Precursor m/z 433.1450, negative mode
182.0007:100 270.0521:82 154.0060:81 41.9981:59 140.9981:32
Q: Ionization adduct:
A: [M-H]-
Q: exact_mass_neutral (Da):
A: 434.1521
Q: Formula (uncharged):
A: C21H24ClFN4O3
Q: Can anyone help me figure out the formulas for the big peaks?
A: 41.9981 CNO-
Q: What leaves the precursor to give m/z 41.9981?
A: C20H23ClFN3O2
Q: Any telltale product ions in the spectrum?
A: 41.9981 = cyanate
Q: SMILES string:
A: CC1CN(Cc2ccc(F)cc2)CCN1C(=O)COc1ccc(Cl)cc1NC(N)=O
Q: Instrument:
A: Orbitrap ID-X
Q: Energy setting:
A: NCE 30%
